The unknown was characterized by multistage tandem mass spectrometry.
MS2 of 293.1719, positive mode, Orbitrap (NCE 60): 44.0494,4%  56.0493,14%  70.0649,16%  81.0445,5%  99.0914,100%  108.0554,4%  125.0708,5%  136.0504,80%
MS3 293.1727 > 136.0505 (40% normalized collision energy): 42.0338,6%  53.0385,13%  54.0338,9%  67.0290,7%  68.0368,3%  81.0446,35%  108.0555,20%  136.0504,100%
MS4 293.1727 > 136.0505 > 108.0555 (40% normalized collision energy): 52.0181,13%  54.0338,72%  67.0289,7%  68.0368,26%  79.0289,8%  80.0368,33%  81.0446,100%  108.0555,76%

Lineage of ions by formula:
C13H21N6O2+ -(C7H15N3O)-> C6H6N3O+ -(CO)-> C5H6N3+
- Adduct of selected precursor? [M+H]+
- Which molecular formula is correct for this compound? C13H20N6O2
- Suggested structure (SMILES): C(=O)(CN1CCN(C(=O)Nc2ccnnc2C)CC1)NC
